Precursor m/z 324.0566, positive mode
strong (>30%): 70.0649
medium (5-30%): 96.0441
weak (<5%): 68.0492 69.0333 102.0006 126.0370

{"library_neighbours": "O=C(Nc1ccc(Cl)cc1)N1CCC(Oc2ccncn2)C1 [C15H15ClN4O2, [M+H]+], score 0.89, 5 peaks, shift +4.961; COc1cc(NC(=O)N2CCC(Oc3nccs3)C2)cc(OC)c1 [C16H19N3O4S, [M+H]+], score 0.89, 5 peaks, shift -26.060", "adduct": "[M+H]+", "formula": "C14H14ClN3O2S", "diagnostic_ions": "70.0649 = pyrrolinium (proline/pyrrolidine immonium)", "groups": "urea; benzene ring; pyrrolidine; thiazole; aryl chloride", "smiles": "O=C(Nc1ccccc1Cl)N1CCC(Oc2nccs2)C1", "instrument": "Orbitrap ID-X", "collision_energy": "NCE 60"}
